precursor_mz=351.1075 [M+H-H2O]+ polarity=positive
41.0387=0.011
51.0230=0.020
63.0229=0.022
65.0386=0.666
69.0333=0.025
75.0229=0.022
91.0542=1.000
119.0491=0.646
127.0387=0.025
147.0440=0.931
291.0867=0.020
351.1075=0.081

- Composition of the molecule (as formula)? C17H20O9
- State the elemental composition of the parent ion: C17H19O8+
- Which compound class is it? Phenylpropanoids and polyketides > Cinnamic acids and derivatives > Hydroxycinnamic acids and derivatives
- Structure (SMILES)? CC(=O)OC1C(O)C(CO)OC(O)C1OC(=O)C=Cc1ccc(O)cc1
- Which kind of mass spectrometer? Orbitrap ID-X, MSn scans merged into one pseudo-MS2
- Collision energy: stepped or merged NCE 15/20/30/40/60
